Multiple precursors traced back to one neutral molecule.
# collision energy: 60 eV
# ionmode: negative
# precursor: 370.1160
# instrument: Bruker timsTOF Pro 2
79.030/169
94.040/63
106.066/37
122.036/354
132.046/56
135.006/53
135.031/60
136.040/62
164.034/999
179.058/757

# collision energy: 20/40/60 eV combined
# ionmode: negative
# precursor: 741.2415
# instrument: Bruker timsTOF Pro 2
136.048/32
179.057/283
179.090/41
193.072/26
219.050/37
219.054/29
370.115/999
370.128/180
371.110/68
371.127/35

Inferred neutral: 371.1233 from 370.1160 as [M-H]-, 371.1244 from 741.2415 as [2M-H]-
Formula	C17H17N5O5
Fragments	from the [M-H]- precursor, 179.058 C7H7N4O2-; 164.034 C8H6NO3-; 136.040 C7H6NO2-; 135.031 C5H3N4O-; 132.046 C8H6NO-
Smiles	Cc1cc(NC(=O)Cn2cnc3c2c(=O)n(C)c(=O)n3C)ccc1C(=O)O
